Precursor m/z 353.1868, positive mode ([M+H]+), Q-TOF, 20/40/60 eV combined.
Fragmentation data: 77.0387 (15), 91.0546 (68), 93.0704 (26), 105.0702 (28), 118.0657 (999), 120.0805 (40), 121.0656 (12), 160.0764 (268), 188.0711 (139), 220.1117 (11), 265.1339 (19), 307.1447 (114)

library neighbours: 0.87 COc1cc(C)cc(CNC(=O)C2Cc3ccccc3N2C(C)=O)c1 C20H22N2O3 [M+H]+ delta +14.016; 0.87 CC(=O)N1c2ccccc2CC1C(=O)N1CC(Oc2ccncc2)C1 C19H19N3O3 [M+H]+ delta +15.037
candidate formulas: C21H24N2O3 (+2.4 ppm), C18H28ClF3O (+4.1 ppm), C16H25ClN6O (+4.8 ppm), C16H24F4N2O2 (+6.1 ppm); 48 CHNOPSFCl formulas within 10 ppm
formula: C21H24N2O3
precursor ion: C21H25N2O3+
fragments: 188.0711 C11H10NO2+; 160.0764 C10H10NO+; 118.0657 C8H8N+
groups: amide, benzene ring
smiles: CCOCc1ccccc1CNC(=O)C1Cc2ccccc2N1C(C)=O
